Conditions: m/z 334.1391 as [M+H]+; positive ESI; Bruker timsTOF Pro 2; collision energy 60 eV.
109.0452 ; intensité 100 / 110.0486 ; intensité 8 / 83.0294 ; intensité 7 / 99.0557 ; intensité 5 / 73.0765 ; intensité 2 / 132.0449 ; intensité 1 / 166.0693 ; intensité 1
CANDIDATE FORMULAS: C17H20FN3OS (+2.1 ppm), C8H21ClFN7O4 (-2.8 ppm), C16H25ClFNOS (-3.4 ppm), C9H19ClF3N7O (+8.0 ppm); 51 CHNOPSFCl formulas within 10 ppm
FORMULA: C17H20FN3OS
SMILES: O=C(NCCN1CCc2sccc2C1)NCc1ccc(F)cc1
